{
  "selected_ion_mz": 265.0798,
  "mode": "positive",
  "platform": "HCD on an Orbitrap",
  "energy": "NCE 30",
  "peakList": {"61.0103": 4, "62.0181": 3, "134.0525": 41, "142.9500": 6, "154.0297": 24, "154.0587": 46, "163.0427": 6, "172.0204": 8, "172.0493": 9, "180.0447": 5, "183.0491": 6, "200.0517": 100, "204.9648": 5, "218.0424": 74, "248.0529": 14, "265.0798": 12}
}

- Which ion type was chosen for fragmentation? [M+H]+
- Empirical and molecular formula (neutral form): C10H11F3N2O3
- Functional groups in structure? alcohol, primary amine, nitro, benzene ring, aryl fluoride
- What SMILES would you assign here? CC(N)(c1cc([N+](=O)[O-])ccc1F)C(F)(F)CO
